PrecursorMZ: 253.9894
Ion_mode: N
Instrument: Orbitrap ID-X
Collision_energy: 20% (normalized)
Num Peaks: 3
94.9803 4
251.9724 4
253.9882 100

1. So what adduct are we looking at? [M-H]-
2. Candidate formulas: C10H7Cl2N3O (+0.2 ppm), C8H5F4NO2S (-4.1 ppm), C8H11ClFNOS2 (+4.8 ppm); 15 CHNOPSFCl formulas within 5 ppm
3. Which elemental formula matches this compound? C10H7Cl2N3O
4. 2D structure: O=C1CN2Cc3c(ccc(Cl)c3Cl)NC2=N1
5. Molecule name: anagrelide
